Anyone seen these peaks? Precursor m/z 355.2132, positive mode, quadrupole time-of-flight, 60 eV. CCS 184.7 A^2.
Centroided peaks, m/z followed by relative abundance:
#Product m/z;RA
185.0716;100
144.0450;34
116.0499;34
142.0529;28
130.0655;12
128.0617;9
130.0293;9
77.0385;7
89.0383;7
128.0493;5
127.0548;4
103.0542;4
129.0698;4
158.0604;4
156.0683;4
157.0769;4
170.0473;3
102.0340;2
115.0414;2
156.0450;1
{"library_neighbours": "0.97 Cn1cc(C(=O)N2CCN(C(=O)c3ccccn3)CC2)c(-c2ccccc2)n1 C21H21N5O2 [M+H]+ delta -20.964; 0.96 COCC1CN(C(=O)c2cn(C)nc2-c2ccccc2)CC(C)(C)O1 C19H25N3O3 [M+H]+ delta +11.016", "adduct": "[M+H]+", "neutral_mass": "354.2056", "formula": "C20H26N4O2", "diagnostic_ions": "77.0385 = phenyl", "smiles": "CC1C(N2CCOCC2)CCN1C(=O)c1cn(C)nc1-c1ccccc1", "name": "4-[(2R,3R)-2-methyl-1-(1-methyl-3-phenyl-1H-pyrazole-4-carbonyl)pyrrolidin-3-yl]morpholine"}
